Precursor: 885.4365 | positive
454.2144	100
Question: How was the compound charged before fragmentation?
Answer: [2M+Na]+
Question: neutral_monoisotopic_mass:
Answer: 431.2243
Question: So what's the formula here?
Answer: C23H33N3O3S
Question: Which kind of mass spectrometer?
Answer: Bruker timsTOF Pro 2
Question: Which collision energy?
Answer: 40 eV
Question: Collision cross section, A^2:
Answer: 296.4
